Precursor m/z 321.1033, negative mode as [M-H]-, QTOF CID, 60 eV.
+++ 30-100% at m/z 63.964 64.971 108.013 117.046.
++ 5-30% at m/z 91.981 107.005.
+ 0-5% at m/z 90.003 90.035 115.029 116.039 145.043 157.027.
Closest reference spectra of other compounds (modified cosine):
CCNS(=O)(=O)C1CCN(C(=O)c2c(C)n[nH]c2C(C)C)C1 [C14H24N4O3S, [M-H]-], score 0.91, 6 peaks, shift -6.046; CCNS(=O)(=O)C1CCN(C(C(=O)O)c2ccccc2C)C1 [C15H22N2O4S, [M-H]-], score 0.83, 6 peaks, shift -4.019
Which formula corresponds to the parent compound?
C14H18N4O3S
Ion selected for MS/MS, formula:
C14H17N4O3S-
Major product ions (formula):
117.046 C7H5N2-, 108.013 C2H6NO2S-, 91.981 CH2NO2S-, 64.971 HO2S-, 63.964 O2S-
Translate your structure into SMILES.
CCNS(=O)(=O)C1CCN(C(=O)c2cnn3ccccc23)C1
